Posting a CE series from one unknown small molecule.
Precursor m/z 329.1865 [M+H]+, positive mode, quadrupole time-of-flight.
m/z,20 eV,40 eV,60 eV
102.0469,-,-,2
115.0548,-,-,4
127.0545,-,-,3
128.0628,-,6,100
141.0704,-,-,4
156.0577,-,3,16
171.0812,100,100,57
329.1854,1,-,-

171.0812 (C12H11O+) is most intense at low collision energy but is overtaken by 128.0628 (C10H8+) at high collision energy.
- Exercise: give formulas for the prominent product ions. 171.0812 C12H11O+; 156.0577 C11H8O+; 128.0628 C10H8+
- Which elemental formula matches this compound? C19H24N2O3
- Structural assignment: COCC1(C(N)=O)CCCN1Cc1ccc2cc(OC)ccc2c1
